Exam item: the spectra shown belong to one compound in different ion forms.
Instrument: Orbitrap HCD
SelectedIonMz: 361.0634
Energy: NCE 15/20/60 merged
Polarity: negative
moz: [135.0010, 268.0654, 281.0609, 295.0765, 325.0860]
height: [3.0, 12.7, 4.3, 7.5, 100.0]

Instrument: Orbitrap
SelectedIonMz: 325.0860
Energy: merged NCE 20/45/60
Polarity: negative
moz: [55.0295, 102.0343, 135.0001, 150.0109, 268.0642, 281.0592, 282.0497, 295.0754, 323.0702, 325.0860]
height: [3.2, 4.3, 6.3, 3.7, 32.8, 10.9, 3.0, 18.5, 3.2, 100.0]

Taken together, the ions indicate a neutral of 326.0940 from 361.0634 as [M+Cl]-; 326.0933 from 325.0860 as [M-H]-.
- Molecular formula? C17H15ClN4O
- What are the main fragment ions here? from the [M+Cl]- precursor, 325.0860 C17H14ClN4O-, 295.0765 C16H12ClN4-, 268.0654 C15H11ClN3-
- Which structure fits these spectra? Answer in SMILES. OCCNc1nc(-c2ccccc2)nnc1-c1ccc(Cl)cc1
